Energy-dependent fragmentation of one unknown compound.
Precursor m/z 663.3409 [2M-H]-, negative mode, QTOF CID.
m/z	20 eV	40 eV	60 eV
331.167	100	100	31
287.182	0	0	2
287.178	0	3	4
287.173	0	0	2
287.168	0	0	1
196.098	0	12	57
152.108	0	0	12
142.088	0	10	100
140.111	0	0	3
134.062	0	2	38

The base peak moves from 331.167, C18H23N2O4-, at the lowest energy to 142.088, C7H12NO2-, at the highest.
Assign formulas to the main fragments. 331.167 C18H23N2O4-, 196.098 C10H14NO3-, 152.108 C9H14NO-, 142.088 C7H12NO2-, 134.062 C8H8NO-. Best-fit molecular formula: C18H24N2O4. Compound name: 1-{3-[(2-methylphenyl)formamido]propanamido}cyclohexane-1-carboxylic acid. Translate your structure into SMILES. Cc1ccccc1C(=O)NCCC(=O)NC1(C(=O)O)CCCCC1.
